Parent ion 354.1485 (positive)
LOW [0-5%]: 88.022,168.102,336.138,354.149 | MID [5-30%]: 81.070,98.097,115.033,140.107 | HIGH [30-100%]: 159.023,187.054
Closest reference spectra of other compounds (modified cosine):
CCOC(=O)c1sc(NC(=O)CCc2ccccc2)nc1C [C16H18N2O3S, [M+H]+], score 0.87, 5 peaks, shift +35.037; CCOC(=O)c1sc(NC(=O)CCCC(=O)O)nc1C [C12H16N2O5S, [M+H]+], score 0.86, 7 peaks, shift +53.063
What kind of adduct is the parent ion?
[M+H]+
Mass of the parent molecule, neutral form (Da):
353.1409
Formula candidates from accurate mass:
C10H22F3N3O7 (+0.7 ppm), C16H23N3O4S (+0.8 ppm), C14H25FNO6P (+2.5 ppm); 63 CHNOPSFCl formulas within 10 ppm
Write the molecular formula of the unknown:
C16H23N3O4S
Precursor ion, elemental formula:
C16H24N3O4S+
Fragment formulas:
140.107 C8H14NO+, 115.033 C4H7N2S+, 98.097 C6H12N+, 81.070 C6H9+
SMILES:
CCOC(=O)c1sc(NC(=O)C(NC(C)=O)C2CCCC2)nc1C
Which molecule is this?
ethyl 2-(2-cyclopentyl-2-acetamidoacetamido)-4-methyl-1,3-thiazole-5-carboxylate
Which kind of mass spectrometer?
Bruker timsTOF Pro 2
Energy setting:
stepped 20/40/60 eV
Collision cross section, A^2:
188.3
